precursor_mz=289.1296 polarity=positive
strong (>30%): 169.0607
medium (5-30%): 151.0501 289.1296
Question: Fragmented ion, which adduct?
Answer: [M+H]+
Question: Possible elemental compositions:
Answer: C14H16N4O3 (+0.3 ppm), C7H22ClN6O2P (-2.5 ppm), C8H22Cl2N6O (-3.1 ppm); 15 CHNOPSFCl formulas within 5 ppm
Question: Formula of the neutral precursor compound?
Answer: C14H16N4O3
Question: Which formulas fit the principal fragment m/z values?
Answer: 151.0501 C7H7N2O2+
Question: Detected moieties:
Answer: amide, methoxy, pyridine, pyrazole
Question: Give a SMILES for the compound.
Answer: COc1ncccc1N(C)C(=O)c1cc2n(n1)CCCO2
Question: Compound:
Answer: N-(2-methoxypyridin-3-yl)-N-methyl-5H,6H,7H-pyrazolo[3,2-b][1,3]oxazine-2-carboxamide
Question: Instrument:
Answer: Orbitrap ID-X
Question: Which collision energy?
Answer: 20% (normalized)
